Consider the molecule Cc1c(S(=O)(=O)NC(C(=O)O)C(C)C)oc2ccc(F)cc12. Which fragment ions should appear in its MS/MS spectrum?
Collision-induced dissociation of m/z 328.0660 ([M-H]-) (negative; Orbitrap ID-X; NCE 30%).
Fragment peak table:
# m/z,RA,label
63.9620,6,O2S-
64.9698,4,HO2S-
121.0455,4,C8H6F-
149.0403,100,C9H6FO-
165.0353,5,
193.0301,5,
213.0023,34,C9H6FO3S-
228.0132,93,C9H7FNO3S-
328.0660,9,C14H15FNO5S-
